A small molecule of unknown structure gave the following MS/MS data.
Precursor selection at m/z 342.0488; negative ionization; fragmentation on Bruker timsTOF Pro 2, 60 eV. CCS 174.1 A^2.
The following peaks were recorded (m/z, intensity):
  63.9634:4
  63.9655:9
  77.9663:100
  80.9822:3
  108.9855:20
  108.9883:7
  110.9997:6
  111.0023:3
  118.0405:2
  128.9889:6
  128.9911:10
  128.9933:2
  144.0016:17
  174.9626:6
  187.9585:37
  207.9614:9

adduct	[M-H]-
formula	C14H15ClFN3O2S
smiles	O=S(=O)(NCc1cnn2c1CCCC2)c1ccc(Cl)cc1F
